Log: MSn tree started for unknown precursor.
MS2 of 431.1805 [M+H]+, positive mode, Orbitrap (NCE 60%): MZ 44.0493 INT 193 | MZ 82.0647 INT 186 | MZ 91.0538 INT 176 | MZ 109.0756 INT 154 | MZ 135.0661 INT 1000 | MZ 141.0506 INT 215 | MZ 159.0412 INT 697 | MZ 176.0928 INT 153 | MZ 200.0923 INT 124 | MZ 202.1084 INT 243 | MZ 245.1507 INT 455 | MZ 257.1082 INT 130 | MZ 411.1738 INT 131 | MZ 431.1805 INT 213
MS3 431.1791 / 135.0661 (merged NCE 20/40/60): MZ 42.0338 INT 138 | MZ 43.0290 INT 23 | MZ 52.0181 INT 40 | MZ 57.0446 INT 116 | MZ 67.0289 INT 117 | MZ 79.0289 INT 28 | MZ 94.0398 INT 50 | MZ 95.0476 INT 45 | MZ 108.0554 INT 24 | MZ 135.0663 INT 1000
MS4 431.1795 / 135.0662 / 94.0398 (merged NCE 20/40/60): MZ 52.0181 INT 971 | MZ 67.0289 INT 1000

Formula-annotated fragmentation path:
C21H22F3N6O+, minus C15H15F3N2O gives C6H7N4+, minus C2H3N gives C4H4N3+
{"formula": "C21H21F3N6O", "smiles": "Cc1nnc2ccc(N3CC4CN(C(=O)Cc5cccc(C(F)(F)F)c5)CC4C3)nn12"}
